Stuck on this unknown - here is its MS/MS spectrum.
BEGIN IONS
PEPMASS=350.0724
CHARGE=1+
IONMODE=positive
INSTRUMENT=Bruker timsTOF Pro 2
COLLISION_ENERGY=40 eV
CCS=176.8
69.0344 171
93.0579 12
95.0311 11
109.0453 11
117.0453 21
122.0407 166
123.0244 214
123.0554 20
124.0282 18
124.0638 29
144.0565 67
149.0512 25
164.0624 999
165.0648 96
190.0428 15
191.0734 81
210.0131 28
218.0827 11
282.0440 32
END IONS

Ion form [M+H]+; neutral M computed as 350.0724 - 1.0073 = 349.0651.
Mass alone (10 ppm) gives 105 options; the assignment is C14H12FN5O3S, error +1.8 ppm, RDBE 11.
Given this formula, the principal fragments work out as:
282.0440 C13H8N5OS+, loss of CH5FO2
164.0624 C8H7FN3+, loss of C6H6N2O3S
Substructure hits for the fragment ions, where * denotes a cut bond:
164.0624 *c1nnc(-c2ccccc2F)[nH]1
So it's O=S(=O)(Cc1noc(C2CC2)n1)c1nnc(-c2ccccc2F)[nH]1, which fits C14H12FN5O3S.
